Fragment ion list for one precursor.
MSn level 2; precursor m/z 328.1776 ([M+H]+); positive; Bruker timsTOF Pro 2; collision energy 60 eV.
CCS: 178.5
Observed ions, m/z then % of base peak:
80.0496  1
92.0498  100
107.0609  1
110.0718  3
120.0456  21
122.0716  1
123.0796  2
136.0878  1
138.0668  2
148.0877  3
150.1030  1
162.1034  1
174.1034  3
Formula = C17H21N5O2
Smiles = Cc1ncccc1C(=O)NCC1CCC(c2nc(C3CC3)n[nH]2)O1
